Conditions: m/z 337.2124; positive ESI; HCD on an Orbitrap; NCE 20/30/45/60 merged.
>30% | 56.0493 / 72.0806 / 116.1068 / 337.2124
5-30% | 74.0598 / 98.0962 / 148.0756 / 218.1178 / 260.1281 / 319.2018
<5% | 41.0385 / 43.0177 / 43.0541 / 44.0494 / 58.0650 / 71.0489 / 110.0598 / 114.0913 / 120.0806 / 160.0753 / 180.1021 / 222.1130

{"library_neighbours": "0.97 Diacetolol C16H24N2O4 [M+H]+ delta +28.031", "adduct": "[M+H]+", "candidate_formulas": "C18H28N2O4 (+0.6 ppm), C11H28N8O2S (-1.4 ppm), C16H33O5P (-4.3 ppm), C19H29FN2S (+4.7 ppm), C17H33ClO4 (-4.8 ppm); 13 CHNOPSFCl formulas within 5 ppm", "formula": "C18H28N2O4", "fragments": "319.2018 C18H27N2O3+, 260.1281 C15H18NO3+, 218.1178 C13H16NO2+, 116.1068 C6H14NO+, 98.0962 C6H12N+, 74.0598 C3H8NO+, 72.0806 C4H10N+, 56.0493 C3H6N+", "class": "Organooxygen compounds / Carbonyl compounds", "smiles": "CCCC(=O)Nc1ccc(OCC(O)CNC(C)C)c(C(C)=O)c1", "name": "acebutolol"}
